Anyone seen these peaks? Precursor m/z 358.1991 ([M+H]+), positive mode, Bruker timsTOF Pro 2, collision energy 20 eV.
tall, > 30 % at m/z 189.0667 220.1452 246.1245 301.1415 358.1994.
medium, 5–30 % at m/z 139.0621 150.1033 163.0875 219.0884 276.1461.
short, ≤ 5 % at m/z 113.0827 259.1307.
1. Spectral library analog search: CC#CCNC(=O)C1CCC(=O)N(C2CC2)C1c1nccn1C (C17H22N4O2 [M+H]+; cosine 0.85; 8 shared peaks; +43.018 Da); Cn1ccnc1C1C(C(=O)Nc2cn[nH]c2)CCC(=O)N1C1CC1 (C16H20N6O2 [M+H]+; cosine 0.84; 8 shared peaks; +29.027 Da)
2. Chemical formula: C17H23N7O2
3. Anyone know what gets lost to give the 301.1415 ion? C3H7N
4. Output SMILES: CCn1cnnc1NC(=O)C1CCC(=O)N(C2CC2)C1c1nccn1C
